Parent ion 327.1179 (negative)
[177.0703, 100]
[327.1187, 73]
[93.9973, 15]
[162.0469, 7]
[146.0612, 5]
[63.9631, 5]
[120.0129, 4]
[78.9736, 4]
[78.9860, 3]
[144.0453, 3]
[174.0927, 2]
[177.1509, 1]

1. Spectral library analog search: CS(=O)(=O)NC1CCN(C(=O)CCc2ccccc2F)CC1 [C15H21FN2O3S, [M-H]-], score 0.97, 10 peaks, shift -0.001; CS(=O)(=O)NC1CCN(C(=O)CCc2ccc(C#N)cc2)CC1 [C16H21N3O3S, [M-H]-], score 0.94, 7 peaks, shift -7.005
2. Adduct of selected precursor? [M-H-H2O]-
3. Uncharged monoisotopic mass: 346.1351
4. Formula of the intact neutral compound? C18H22N2O3S
5. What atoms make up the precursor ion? C18H19N2O2S-
6. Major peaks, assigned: 177.0703 C6H13N2O2S-, 162.0469 C5H10N2O2S-, 146.0612 C9H8NO-, 93.9973 CH4NO2S-, 63.9631 O2S-
7. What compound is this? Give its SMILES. CN(Cc1ccc(-c2ccccc2)cc1)C(=O)CS(=O)(=O)N(C)C
8. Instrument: Bruker timsTOF Pro 2
9. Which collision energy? stepped 20/40/60 eV
10. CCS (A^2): 182.4
